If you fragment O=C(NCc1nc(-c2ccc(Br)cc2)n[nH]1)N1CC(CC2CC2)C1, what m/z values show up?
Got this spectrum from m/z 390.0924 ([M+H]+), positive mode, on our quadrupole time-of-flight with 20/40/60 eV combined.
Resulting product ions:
# +++, >30%
278.9876, 235.9820, 181.9603, 112.1125
# ++, 5-30%
390.0927, 207.9758, 95.0859
# +, <5%
253.9922, 180.9646, 93.0703, 91.0548, 67.0548
Collision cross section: 195.6
